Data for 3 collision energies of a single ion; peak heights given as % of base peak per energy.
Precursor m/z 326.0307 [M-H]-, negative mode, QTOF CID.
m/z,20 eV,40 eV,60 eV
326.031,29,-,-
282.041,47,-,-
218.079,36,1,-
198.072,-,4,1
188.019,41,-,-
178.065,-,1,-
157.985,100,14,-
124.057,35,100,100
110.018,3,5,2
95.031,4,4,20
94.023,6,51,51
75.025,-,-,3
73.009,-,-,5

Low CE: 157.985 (C6H3FO2S-) most intense. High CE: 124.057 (C7H7FN-) most intense.
1. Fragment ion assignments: 282.041 C13H10F2NO2S-; 188.019 C7H7FNO2S-; 157.985 C6H3FO2S-; 124.057 C7H7FN-; 95.031 C6H4F-
2. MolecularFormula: C14H11F2NO4S
3. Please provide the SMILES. N(C)(c1ccccc1F)S(=O)(=O)c1cc(C(=O)O)ccc1F
4. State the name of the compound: 4-fluoro-3-[(2-fluorophenyl)(methyl)sulfamoyl]benzoic acid
